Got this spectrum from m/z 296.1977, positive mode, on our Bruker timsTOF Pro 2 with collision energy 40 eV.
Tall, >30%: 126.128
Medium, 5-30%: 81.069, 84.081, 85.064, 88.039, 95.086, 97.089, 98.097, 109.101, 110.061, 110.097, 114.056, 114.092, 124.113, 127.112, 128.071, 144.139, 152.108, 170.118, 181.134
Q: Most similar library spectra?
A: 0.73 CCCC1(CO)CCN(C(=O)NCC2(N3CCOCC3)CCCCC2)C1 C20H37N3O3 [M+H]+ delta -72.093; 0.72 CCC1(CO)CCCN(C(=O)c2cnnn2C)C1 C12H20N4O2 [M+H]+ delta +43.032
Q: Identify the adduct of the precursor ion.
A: [M+H]+
Q: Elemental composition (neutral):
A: C15H25N3O3
Q: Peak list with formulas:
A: 152.108 C9H14NO+; 126.128 C8H16N+; 124.113 C8H14N+
Q: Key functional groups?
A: alcohol; urea; piperidine
Q: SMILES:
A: CCc1onc(C)c1NC(=O)N1CCCC(CC)(CO)C1
Q: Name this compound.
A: 3-ethyl-N-(5-ethyl-3-methyl-1,2-oxazol-4-yl)-3-(hydroxymethyl)piperidine-1-carboxamide
